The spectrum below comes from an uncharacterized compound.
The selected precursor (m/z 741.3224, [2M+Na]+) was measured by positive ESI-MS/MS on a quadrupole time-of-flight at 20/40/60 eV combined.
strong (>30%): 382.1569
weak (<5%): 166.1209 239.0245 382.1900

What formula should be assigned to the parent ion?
C38H50N6NaO4S2+
Top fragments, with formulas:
166.1209 C8H17NNaO+
Predicted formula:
C19H25N3O2S
Identify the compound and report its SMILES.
CCOCC1CCCN(C(=O)Nc2ncc(Cc3ccccc3)s2)C1
Which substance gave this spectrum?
N-(5-benzyl-1,3-thiazol-2-yl)-3-(ethoxymethyl)piperidine-1-carboxamide
